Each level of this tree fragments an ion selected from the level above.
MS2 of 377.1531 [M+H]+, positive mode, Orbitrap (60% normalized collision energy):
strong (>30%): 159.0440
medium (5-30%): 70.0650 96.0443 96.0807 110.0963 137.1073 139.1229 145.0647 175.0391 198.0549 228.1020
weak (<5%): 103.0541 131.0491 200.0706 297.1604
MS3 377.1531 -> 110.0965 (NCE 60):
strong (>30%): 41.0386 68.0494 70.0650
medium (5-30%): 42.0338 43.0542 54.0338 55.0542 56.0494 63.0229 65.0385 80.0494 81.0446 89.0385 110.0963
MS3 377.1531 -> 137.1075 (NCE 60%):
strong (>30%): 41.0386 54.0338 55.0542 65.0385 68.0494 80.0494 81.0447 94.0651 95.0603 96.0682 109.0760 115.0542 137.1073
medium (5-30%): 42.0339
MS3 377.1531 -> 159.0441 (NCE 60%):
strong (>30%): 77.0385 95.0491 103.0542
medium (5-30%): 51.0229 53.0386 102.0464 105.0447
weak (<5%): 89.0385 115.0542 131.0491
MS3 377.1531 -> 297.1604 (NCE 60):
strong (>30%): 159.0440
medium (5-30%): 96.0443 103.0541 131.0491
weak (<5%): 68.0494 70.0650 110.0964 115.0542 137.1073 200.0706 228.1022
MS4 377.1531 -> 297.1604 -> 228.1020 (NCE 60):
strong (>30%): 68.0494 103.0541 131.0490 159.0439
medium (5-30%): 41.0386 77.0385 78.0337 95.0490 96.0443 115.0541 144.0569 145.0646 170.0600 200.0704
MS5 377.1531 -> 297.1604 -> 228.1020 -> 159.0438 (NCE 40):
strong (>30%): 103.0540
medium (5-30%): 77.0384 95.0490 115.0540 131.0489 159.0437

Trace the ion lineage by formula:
C19H25N2O4S+ -(C12H13NO4S)-> C7H12N+
C19H25N2O4S+ -(C11H12O4S)-> C8H13N2+
C19H25N2O4S+ -(C9H18N2O2S)-> C10H7O2+
C19H25N2O4S+ -(CH4O2S)-> C18H21N2O2+ -(C4H7N)-> C14H14NO2+ -(C4H7N)-> C10H7O2+
1. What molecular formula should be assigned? C19H24N2O4S
2. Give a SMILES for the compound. CS(=O)(=O)Cc1c(C(=O)N2CCC(N3CCCC3)C2)oc2ccccc12
3. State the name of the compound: 1'-[3-(methanesulfonylmethyl)-1-benzofuran-2-carbonyl]-1,3'-bipyrrolidine
